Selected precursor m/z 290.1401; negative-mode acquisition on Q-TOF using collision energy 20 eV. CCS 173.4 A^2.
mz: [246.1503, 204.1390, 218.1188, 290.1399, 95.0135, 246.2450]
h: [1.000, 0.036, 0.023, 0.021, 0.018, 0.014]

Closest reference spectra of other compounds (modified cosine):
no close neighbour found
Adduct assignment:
[M-H]-
Formula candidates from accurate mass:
C16H21NO4 (+1.1 ppm), C7H20F3N7S (+7.1 ppm), C6H20ClF2N9 (-8.4 ppm), C16H22ClN3 (-9.8 ppm); 17 CHNOPSFCl formulas within 10 ppm
Suggest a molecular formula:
C16H21NO4
Main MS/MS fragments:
246.1503 C15H20NO2-, 204.1390 C13H18NO-
Elucidated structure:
O=C(O)c1ccc(C(=O)N2CCCC2C2CCCCC2)o1
